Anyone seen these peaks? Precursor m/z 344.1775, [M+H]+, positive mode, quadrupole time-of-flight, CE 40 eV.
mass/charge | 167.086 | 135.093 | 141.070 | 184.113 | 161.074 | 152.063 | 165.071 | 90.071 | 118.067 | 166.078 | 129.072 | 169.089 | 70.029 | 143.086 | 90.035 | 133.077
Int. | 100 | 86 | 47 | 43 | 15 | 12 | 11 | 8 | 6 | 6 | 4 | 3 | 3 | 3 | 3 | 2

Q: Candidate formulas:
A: C20H26NO2P (+0.3 ppm), C19H22FN3O2 (+1.8 ppm), C9H20F3N9O2 (+3.0 ppm), C14H25N5O3S (+7.0 ppm), C13H27ClFN3O4 (+8.2 ppm); 44 CHNOPSFCl formulas within 10 ppm
Q: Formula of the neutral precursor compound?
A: C19H22FN3O2
Q: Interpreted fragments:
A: 184.113 C13H14N+, 161.074 C6H10FN2O2+, 152.063 C7H7FN3+, 141.070 C11H9+, 135.093 C5H12FN2O+, 118.067 C5H9FNO+, 90.071 C4H9FN+, 70.029 C3H4NO+
Q: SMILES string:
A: CC(NC(=O)NC1CC1c1ccc2ccccc2c1)C(=O)NCCF
